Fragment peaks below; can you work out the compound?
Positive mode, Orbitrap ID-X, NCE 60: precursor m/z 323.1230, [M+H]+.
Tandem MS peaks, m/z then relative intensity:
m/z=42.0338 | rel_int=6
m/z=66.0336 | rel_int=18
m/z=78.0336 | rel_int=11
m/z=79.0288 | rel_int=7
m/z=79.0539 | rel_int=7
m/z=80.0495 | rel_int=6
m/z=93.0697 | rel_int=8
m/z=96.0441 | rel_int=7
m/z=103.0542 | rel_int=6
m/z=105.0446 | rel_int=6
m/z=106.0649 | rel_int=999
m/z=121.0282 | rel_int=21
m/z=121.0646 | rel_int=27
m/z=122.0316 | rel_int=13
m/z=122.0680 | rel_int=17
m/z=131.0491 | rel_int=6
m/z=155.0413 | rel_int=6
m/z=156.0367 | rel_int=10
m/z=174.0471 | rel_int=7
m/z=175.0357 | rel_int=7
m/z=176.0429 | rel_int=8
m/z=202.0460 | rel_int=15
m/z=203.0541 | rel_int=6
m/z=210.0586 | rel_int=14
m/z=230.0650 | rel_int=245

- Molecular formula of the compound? C14H13F3N6
- Give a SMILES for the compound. CN(CCc1ccncc1)c1ccc2nnc(C(F)(F)F)n2n1
